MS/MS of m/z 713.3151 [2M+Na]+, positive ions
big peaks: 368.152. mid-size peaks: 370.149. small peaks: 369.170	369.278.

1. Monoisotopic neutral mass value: 345.1623
2. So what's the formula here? C17H23N5OS
3. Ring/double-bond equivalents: 9
4. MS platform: Bruker timsTOF Pro 2
5. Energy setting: 40 eV
6. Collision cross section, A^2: 278.8
